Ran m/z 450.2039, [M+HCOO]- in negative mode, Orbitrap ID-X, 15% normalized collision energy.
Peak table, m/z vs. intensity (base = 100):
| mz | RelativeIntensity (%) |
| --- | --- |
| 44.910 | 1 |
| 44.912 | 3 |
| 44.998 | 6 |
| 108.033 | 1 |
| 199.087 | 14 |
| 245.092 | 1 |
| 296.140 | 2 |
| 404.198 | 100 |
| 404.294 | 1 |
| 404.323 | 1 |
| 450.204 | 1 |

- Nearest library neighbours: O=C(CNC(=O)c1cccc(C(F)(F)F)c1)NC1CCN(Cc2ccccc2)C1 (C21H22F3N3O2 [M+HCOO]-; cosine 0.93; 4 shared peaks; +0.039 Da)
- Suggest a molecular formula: C24H27N3O3
- Which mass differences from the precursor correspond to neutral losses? CH2O2 (formic acid from the adduct) to 404.198
- In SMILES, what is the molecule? C(c1ccccc1)n1cc(NC(=O)NC(C)(C)COCc2ccccc2)ccc1=O
